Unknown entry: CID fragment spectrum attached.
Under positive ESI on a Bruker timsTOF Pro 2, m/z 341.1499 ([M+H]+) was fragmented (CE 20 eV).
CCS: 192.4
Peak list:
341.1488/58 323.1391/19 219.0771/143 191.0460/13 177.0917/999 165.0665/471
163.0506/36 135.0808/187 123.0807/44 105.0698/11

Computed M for [M+H]+: 341.1499 - 1.0073 = 340.1426
Candidates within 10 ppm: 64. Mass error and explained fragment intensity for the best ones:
C19H20N2O4 +0.9 ppm, 100%
C12H20N8O2S -1.1 ppm, 99%
C14H21ClN6O2 +3.4 ppm, 100%
C13H21N6O3P +4.0 ppm, 100%
C12H17FN8O3 +5.5 ppm, 100%
Rather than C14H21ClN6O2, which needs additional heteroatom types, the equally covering C19H20N2O4 is selected (+0.9 ppm, RDBE 11).
Interpretation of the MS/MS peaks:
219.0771 C11H11N2O3+, loss of C8H10O
177.0917 C11H13O2+, loss of C8H8N2O2
165.0665 C8H9N2O2+, loss of C11H12O2
163.0506 C8H7N2O2+, loss of C11H14O2
135.0808 C9H11O+, loss of C10H10N2O3
123.0807 C8H11O+, loss of C11H10N2O3
Annotated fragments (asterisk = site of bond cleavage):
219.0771 *CCC(=O)Nc1ccc2c(c1)oc(=O)n2C
177.0917 *C(=O)CCOc1ccc(C)c(C)c1
165.0665 *Nc1ccc2c(c1)oc(=O)n2C
163.0506 *Nc1ccc2c(c1)oc(=O)n2C
Answer: C19H20N2O4, Cc1ccc(OCCC(=O)Nc2ccc3c(c2)oc(=O)n3C)cc1C
